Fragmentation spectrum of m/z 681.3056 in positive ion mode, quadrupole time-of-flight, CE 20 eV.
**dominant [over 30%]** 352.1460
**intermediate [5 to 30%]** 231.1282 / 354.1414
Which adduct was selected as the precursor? [2M+Na]+
What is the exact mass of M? 329.1573
Neutral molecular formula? C15H24FN3O2S
